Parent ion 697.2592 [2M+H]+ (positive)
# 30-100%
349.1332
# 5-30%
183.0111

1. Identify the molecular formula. C16H20N4O3S
2. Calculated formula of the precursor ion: C32H41N8O6S2+
3. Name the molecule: 7-(4-methanesulfonylbenzoyl)-3-(propan-2-yl)-5H,6H,7H,8H-[1,2,4]triazolo[4,3-a]pyrazine
4. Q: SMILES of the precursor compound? n1nc(C(C)C)n2c1CN(C(=O)c1ccc(S(C)(=O)=O)cc1)CC2
5. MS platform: Bruker timsTOF Pro 2
6. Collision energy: stepped 20/40/60 eV
7. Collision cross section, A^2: 250.2
